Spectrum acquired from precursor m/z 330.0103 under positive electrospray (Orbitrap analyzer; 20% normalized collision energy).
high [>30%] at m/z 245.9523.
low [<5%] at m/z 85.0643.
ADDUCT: [M+H]+
FORMULA: C11H12IN3O
FRAGMENTS: 245.9523 C6H5IN3+
SMILES: Ic1nn(C2CCCCO2)c2cccnc12
